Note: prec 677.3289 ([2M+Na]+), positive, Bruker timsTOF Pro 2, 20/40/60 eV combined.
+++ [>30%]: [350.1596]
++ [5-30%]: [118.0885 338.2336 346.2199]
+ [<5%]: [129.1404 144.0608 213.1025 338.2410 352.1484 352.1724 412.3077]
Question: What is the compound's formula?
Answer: C17H21N5O2
Question: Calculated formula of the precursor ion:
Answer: C34H42N10NaO4+
Question: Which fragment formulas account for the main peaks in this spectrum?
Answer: 350.1596 C17H21N5NaO2+
Question: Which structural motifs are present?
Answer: amide; pyridine; piperidine; pyrimidine
Question: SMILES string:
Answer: CC(=O)NC1CCCN(c2ccc(-c3nc(C)cc(=O)[nH]3)cn2)C1
